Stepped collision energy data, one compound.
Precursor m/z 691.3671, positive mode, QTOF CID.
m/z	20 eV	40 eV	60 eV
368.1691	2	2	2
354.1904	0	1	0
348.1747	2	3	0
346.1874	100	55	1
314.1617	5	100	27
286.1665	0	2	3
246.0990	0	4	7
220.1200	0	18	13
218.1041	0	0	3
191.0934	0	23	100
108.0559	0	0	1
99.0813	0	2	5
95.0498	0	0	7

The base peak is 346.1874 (C17H24N5O3+) when the collision energy is low and 191.0934 (C9H11N4O+) when it is high.
ADDUCT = [2M+H]+
FRAGMENTS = 346.1874 C17H24N5O3+, 314.1617 C16H20N5O2+, 220.1200 C10H14N5O+, 191.0934 C9H11N4O+
FORMULA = C17H23N5O3
SMILES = COC1(C(=O)N2CC(C)(c3nnc(-c4cn(C)cn4)o3)C2)CCCC1
